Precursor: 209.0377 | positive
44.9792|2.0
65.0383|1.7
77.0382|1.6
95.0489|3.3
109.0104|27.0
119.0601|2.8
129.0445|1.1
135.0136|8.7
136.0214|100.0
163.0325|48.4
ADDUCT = [M+H]+
CANDIDATE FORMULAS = C8H10ClFO3 (+0.8 ppm), C9H8N2O2S (-1.1 ppm), C9H5F5 (-3.5 ppm), C6H6F2N2O4 (+4.1 ppm); 6 CHNOPSFCl formulas within 5 ppm
FORMULA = C9H8N2O2S
FRAGMENTS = 163.0325 C8H7N2S+; 136.0214 C7H6NS+; 135.0136 C7H5NS+
SMILES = O=C(O)CNc1nc2ccccc2s1
INSTRUMENT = Orbitrap ID-X
COLLISION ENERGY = NCE 60%
